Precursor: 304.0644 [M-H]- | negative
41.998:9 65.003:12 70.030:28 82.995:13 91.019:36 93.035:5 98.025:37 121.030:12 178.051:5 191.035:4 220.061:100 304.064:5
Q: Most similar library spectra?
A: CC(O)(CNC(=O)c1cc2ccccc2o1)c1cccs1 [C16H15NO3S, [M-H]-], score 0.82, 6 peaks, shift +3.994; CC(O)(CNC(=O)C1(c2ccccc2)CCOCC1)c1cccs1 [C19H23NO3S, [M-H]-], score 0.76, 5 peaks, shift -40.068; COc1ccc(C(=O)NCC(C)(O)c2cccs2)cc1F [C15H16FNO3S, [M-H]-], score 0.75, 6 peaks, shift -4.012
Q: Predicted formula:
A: C15H15NO4S
Q: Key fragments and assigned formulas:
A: 220.061 C11H10NO4-; 98.025 C4H4NO2-; 91.019 C6H3O-; 82.995 C4H3S-; 70.030 C3H4NO-
Q: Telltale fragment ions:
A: 41.998 = cyanate
Q: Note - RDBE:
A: 9
Q: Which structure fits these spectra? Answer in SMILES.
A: CC(O)(CNC(=O)c1ccc2c(c1)OCO2)c1cccs1
Q: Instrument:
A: Orbitrap ID-X, MSn scans merged into one pseudo-MS2
Q: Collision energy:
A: NCE 15/20/40/60 merged
